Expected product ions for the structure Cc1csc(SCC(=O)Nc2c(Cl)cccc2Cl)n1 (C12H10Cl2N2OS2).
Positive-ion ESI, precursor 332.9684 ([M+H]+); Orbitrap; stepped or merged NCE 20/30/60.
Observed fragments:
S >30%: [102.9666; 143.9932 [C5H6NS2+]; 171.9883 [C6H6NOS2+]]
M 5-30%: [58.9947 [C2H3S+]; 162.0038; 332.9682 [C12H11Cl2N2OS2+]]
W <5%: [44.9792 [CHS+]; 100.0211 [C4H6NS+]]
